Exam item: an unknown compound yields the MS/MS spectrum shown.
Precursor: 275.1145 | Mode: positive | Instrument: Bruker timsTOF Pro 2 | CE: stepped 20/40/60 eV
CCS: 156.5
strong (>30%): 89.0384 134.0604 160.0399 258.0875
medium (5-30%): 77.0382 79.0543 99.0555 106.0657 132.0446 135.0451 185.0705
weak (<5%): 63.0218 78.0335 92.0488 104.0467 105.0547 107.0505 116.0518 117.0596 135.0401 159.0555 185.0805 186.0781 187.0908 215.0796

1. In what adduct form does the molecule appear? [M+H]+
2. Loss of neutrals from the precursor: H3N (ammonia) to 258.0875
3. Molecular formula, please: C13H14N4O3
4. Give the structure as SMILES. c1(NC(=O)NCc2cccc(C(N)=O)c2)cc(C)on1
